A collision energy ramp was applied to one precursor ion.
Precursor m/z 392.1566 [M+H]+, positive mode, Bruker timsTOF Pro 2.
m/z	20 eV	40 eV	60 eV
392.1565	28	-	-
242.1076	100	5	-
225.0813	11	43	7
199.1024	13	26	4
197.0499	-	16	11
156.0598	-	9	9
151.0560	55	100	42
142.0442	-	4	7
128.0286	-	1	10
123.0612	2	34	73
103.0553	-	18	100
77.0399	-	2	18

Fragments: 151.0560 C9H8FO+, 123.0612 C8H8F+
Formula: C18H22FN5O2S
Smiles: Cc1nsc(N2CCCN(C(=O)NC3CCOc4c(F)cccc43)CC2)n1
